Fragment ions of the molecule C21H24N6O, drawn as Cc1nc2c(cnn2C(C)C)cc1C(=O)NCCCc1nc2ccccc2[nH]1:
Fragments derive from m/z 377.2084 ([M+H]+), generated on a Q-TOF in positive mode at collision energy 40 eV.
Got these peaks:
132.0561  5 C7H6N3+;
159.0923  8 C10H11N2+;
160.0511  53 C8H6N3O+;
202.0983  100 C11H12N3O+
CCS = 204.0
